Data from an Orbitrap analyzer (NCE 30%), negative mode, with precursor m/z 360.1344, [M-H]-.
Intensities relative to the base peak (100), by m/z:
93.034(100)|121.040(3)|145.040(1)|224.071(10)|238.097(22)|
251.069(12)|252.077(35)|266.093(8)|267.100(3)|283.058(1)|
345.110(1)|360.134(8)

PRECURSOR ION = C21H18N3O3-
FORMULA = C21H19N3O3
GROUPS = amide, methoxy, benzene ring, pyridine
SMILES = COc1ccc(C=NNC(=O)c2cccnc2)cc1COc1ccccc1
